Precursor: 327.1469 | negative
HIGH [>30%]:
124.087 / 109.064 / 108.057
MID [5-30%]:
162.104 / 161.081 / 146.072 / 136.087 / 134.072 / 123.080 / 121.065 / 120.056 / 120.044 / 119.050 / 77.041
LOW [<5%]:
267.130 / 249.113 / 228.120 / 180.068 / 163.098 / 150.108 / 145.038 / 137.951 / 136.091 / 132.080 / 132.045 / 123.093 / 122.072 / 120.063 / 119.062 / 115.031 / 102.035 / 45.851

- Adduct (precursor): [M-H]-
- Enter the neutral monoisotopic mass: 328.1535
- Determine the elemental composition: C17H20N4O3
- What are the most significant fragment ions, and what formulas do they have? 146.072 C8H8N3-; 134.072 C7H8N3-; 124.087 C6H10N3-; 120.056 C6H6N3-; 108.057 C5H6N3-
- Propose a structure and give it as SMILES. CC(C)c1nc2n(n1)CC(NC(=O)c1cccc(C(=O)O)c1)CC2
- Instrument: Bruker timsTOF Pro 2
- Collision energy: 60 eV
- Collision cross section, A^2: 197.4
